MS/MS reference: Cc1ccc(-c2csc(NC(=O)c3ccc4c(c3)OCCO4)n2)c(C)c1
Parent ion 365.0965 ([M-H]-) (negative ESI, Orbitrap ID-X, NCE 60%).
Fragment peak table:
|Ion m/z|Int.|
|:-:|:-:|
|41.9980|5|
|57.9751|4|
|69.0340|10|
|81.0340|6|
|97.0290|7|
|105.0215|4|
|107.0132|11|
|148.0220|17|
|154.0651|6|
|161.0424|3|
|175.0142|23|
|188.0531|100|
|202.0563|11|
|203.0453|46|
|216.0225|6|
|329.0529|15|
|337.0638|3|
